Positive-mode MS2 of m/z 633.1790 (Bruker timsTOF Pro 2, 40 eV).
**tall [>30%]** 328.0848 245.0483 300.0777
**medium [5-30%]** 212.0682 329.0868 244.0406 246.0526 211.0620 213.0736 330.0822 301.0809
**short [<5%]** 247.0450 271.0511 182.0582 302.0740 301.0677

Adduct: [2M+Na]+
Formula: C13H15N5O2S
Fragments: 244.0406 C11H11NNaO2S+, 212.0682 C11H11NNaO2+
Smiles: COc1ccccc1N1CCC(Sc2nnnn2C)C1=O
Name: 1-(2-methoxyphenyl)-3-[(1-methyl-1H-1,2,3,4-tetrazol-5-yl)sulfanyl]pyrrolidin-2-one
